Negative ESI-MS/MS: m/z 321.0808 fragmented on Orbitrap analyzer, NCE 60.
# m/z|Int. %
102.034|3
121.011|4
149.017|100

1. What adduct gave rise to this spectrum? [M-H]-
2. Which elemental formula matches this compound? C17H14N4OS
3. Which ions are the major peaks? 149.017 C7H5N2S-
4. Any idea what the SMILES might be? N#Cc1cccc(C(=O)NCCn2ccc(-c3cccs3)n2)c1
